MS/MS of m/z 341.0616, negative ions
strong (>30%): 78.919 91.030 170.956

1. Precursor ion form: [M-H]-
2. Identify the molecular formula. C13H19BrN4O2
3. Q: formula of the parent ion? C13H18BrN4O2-
4. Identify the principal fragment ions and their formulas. 170.956 C5H4BrN2-, 91.030 C5H3N2-, 78.919 Br-
5. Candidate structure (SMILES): CC(CN1CCOCC1)NC(=O)Nc1ccncc1Br
6. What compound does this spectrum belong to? 1-(3-bromopyridin-4-yl)-3-[1-(morpholin-4-yl)propan-2-yl]urea
7. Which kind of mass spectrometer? Bruker timsTOF Pro 2
8. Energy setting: 60 eV
9. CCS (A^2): 173.3
